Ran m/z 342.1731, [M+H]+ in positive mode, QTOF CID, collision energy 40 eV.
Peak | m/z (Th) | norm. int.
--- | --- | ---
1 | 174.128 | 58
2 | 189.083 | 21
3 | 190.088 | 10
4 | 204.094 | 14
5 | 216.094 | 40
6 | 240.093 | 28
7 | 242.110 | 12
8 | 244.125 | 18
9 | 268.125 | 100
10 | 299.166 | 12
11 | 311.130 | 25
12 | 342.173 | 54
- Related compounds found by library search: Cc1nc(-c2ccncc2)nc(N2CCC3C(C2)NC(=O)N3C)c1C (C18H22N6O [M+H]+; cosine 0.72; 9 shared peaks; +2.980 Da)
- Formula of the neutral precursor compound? C18H20FN5O
- Fragmentation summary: 311.130 C17H16FN4O+; 299.166 C17H20FN4+; 268.125 C16H15FN3+; 244.125 C14H15FN3+; 240.093 C14H11FN3+; 216.094 C12H11FN3+; 204.094 C11H11FN3+; 189.083 C11H10FN2+
- Losses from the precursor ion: CH5N (methylamine) to 311.130, CHNO (isocyanic acid) to 299.166
- Identify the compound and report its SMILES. N1C(=O)N(C)C2CCN(c3nnc(-c4cccc(F)c4)cc3C)CC12
- Compound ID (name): (3aR,7aS)-5-[6-(3-fluorophenyl)-4-methylpyridazin-3-yl]-1-methyl-octahydro-1H-imidazo[4,5-c]pyridin-2-one
